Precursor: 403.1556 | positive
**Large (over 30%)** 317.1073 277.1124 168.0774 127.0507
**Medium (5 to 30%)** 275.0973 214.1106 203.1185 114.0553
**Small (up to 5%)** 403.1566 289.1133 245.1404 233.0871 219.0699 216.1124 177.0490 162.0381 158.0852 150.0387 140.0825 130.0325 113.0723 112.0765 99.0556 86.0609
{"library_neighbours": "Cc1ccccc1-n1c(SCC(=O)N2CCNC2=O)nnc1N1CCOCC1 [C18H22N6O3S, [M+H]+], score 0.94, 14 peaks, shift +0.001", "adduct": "[M+H]+", "neutral_mass": "402.1474", "candidate_formulas": "C18H22N6O3S (+2.3 ppm), C17H32ClFO3S2 (+4.4 ppm), C14H28ClFN4O4S (-5.1 ppm), C13H20F2N10OS (-6.7 ppm); 145 CHNOPSFCl formulas within 10 ppm", "formula": "C18H22N6O3S", "smiles": "c1cc(C)ccc1-n1c(SCC(=O)N2CCNC2=O)nnc1N1CCOCC1", "name": "1-(2-{[4-(4-methylphenyl)-5-(morpholin-4-yl)-4H-1,2,4-triazol-3-yl]sulfanyl}acetyl)imidazolidin-2-one", "instrument": "Bruker timsTOF Pro 2", "collision_energy": "40 eV", "ccs": "196.8"}
